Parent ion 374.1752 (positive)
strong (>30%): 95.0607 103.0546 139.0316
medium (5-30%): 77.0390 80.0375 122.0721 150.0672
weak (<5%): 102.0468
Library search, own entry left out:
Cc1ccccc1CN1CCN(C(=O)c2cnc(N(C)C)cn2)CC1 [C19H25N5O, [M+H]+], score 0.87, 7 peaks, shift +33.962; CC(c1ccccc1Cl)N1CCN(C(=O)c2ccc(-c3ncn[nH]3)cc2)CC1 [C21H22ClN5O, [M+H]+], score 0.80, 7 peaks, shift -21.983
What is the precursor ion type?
[M+H]+
MONOISOTOPIC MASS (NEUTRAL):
373.1669
Proposed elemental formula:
C19H24ClN5O
Report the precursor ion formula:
C19H25ClN5O+
Structure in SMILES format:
CC(c1ccc(Cl)cc1)N1CCN(C(=O)c2cnc(N(C)C)cn2)CC1
Which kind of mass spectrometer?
Bruker timsTOF Pro 2
Which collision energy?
60 eV
Collision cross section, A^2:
197.1
